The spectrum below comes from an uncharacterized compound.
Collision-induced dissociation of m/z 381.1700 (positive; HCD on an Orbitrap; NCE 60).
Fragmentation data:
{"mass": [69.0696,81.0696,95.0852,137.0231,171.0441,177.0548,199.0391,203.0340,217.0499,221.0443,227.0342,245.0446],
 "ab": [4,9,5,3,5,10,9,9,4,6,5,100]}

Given [M+H]+, one obtains M = 381.1700 - 1.0073 = 380.1627 Da.
Within 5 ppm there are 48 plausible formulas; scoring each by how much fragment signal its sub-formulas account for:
C16H24N6O3S -0.9 ppm, 97%
C23H24O5 +0.9 ppm, 100%
C11H25ClN10OS +1.4 ppm, 97%
C21H26F2O2S +1.5 ppm, 100%
C16H27ClF2N4S +3.7 ppm, 97%
Result: C23H24O5 (+0.9 ppm, RDBE 12). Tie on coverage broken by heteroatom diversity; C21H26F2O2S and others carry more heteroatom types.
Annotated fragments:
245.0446 C13H9O5+, loss of C10H16
227.0342 C13H7O4+, loss of C10H18O
217.0499 C12H9O4+, loss of C11H16O
199.0391 C12H7O3+, loss of C11H18O2
81.0696 C6H9+, loss of C17H16O5
69.0696 C5H9+, loss of C18H16O5; prenyl cation
Explained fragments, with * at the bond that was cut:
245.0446 *Oc1ccc2oc3cc(O)cc(O)c3c(=O)c2c1
227.0342 *c1ccc2oc3cc(O)cc(O)c3c(=O)c2c1
81.0696 *CCC=C(C)C
69.0696 *CC=C(C)C
Verdict: 7-[(2E)-3,7-dimethylocta-2,6-dienoxy]-1,3-dihydroxyxanthen-9-one, formula C23H24O5, SMILES CC(C)=CCCC(C)=CCOc1ccc2oc3cc(O)cc(O)c3c(=O)c2c1.
Metabolite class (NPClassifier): Shikimates and Phenylpropanoids > Xanthones > Plant xanthones
